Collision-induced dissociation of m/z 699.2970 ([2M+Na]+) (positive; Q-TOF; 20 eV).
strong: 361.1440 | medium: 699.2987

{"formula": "C19H19FN4O", "fragments": "361.1440 C19H19FN4NaO+"}
